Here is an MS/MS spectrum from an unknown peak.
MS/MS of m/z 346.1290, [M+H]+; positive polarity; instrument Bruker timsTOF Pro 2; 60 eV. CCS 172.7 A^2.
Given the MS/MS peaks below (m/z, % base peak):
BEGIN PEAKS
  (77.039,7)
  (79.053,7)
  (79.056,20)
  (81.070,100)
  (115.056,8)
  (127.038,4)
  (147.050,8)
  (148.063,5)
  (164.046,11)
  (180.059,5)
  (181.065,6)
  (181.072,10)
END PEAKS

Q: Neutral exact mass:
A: 345.1210
Q: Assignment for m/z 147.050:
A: C6H11O2S+
Q: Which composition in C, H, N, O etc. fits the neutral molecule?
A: C16H21F2NO3S
Q: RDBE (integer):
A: 6
Q: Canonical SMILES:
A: C1C(O)CN(CC2CCS(=O)(=O)CC2)C1c1ccc(F)c(F)c1
